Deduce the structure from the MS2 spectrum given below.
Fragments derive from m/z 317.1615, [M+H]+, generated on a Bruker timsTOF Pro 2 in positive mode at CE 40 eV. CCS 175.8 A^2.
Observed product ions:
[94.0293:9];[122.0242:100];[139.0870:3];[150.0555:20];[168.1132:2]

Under [M+H]+, neutral M equals 317.1615 - 1.0073 = 316.1542 Da.
The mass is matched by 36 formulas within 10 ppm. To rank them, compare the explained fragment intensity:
C9H20N10OS 0.0 ppm, 100%
C13H21FN4O4 -1.5 ppm, 100%
C16H20N4O3 +2.2 ppm, 100%
Rather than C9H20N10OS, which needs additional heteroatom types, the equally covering C16H20N4O3 is selected (+2.2 ppm, RDBE 9).
Subformula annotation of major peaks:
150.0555 C8H8NO2+, loss of C8H13N3O
122.0242 C6H4NO2+, loss of C10H17N3O
94.0293 C5H4NO+, loss of C11H17N3O2
Explained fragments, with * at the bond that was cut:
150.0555 *C(=O)c1ccc(OCC)nc1
122.0242 *Oc1ccc(C(*)=O)cn1
94.0293 *Oc1ccc(*)cn1
The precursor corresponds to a C16H20N4O3 species with structure CCOc1ccc(C(=O)N2CCCC(c3nc(C)no3)C2)cn1.
